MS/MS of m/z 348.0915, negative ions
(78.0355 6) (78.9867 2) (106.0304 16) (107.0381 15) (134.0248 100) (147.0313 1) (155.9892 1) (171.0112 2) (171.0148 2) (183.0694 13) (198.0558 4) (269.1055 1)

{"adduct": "[M-H]-", "candidate_formulas": "C17H19NO5S (+1.1 ppm), C9H18ClF2N5O5 (+6.7 ppm), C16H20N3O2PS (-7.5 ppm), C23H12FN3 (-7.9 ppm); 85 CHNOPSFCl formulas within 10 ppm", "formula": "C17H19NO5S", "smiles": "CCOCC(=O)Nc1ccc(Oc2ccc(S(C)(=O)=O)cc2)cc1", "name": "2-ethoxy-N-[4-(4-methanesulfonylphenoxy)phenyl]acetamide", "instrument": "Bruker timsTOF Pro 2", "collision_energy": "60 eV", "ccs": "194.6"}
